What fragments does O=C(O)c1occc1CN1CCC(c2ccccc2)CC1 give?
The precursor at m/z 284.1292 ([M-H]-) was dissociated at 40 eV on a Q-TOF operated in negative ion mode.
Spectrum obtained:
strong (>30%): 79.019 [C5H3O-] 158.097 [C11H12N-] 240.139 [C16H18NO-]
medium (5-30%): 80.049 [C5H6N-] 95.050 184.089
weak (<5%): 77.040 [C6H5-] 81.035 [C5H5O-] 107.039 [C6H5NO-] 122.062 [C7H8NO-] 131.085 [C10H11-] 144.080 160.112 [C11H14N-]
